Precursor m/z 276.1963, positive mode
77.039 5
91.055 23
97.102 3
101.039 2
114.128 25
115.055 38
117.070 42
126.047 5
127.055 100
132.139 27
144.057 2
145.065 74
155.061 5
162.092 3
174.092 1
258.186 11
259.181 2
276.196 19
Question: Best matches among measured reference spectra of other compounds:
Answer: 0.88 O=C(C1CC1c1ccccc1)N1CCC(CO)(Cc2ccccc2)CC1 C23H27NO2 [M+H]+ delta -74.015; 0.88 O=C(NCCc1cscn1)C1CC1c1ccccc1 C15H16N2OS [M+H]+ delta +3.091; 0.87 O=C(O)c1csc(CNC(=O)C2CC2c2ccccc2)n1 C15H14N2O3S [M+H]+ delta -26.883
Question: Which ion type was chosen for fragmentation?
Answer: [M+H]+
Question: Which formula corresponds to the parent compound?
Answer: C17H25NO2
Question: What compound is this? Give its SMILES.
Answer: CCC(CC)(CO)CNC(=O)C1CC1c1ccccc1
Question: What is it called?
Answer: (1S,2S)-N-(2,2-diethyl-3-hydroxypropyl)-2-phenylcyclopropane-1-carboxamide
Question: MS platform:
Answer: Bruker timsTOF Pro 2
Question: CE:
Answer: 20/40/60 eV combined
Question: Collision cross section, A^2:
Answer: 172.8
